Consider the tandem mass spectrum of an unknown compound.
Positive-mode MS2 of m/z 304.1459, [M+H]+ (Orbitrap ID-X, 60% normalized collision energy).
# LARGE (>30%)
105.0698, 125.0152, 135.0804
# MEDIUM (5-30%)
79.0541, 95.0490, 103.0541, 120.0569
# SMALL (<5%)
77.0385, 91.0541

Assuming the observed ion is [M+H]+, M is 304.1459 - 1.0073 = 303.1386 Da.
Formula: C18H22ClNO, -1.2 ppm, RDBE 8 (one of 15 candidates at 5 ppm).
Fragment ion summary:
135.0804 C9H11O+, loss of C9H12ClN
125.0152 C7H6Cl+, loss of C11H17NO; chlorobenzyl
105.0698 C8H9+, loss of C10H14ClNO
103.0541 C8H7+, loss of C10H16ClNO
95.0490 C6H7O+, loss of C12H16ClN
79.0541 C6H7+, loss of C12H16ClNO
Assign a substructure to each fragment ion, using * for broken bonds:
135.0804 *C(C)c1cccc(OC)c1
125.0152 *Cc1ccccc1Cl
95.0490 *Oc1cccc(*)c1
Assigned: Tecalcet / C18H22ClNO / COc1cccc(C(C)NCCCc2ccccc2Cl)c1
Can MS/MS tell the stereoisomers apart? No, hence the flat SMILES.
